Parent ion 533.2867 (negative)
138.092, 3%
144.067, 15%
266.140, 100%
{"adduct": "[2M-H]-", "formula": "C14H21NO4", "smiles": "O=C(CC1=CCCCC1)N1CCC(O)(C(=O)O)CC1", "instrument": "Bruker timsTOF Pro 2", "collision_energy": "stepped 20/40/60 eV", "ccs": "235.5"}
